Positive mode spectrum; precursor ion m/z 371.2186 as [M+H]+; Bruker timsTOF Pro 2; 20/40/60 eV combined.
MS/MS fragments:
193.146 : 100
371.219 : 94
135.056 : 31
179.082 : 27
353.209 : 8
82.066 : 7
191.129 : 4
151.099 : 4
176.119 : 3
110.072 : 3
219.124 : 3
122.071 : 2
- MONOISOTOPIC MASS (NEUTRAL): 370.2117
- Elemental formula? C19H26N6O2
- What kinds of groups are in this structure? amide, piperidine, pyrazole
- Structure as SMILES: CC1Cc2c(C(=O)N3CCC(c4nncn4C4CC4)CC3)n[nH]c2C(C)O1
